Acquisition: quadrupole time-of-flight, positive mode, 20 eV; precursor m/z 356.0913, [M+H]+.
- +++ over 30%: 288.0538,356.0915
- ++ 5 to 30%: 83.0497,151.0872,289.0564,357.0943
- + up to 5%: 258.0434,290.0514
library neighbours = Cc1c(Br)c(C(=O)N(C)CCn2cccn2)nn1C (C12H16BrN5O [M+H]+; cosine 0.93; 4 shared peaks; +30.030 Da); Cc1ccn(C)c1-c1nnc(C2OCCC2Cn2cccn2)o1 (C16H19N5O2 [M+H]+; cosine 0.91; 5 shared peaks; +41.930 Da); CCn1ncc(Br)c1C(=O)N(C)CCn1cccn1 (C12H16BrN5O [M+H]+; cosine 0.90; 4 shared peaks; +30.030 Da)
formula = C17H14ClN5O2
smiles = N#Cc1cc(-c2nnc(C3OCCC3Cn3cccn3)o2)ccc1Cl
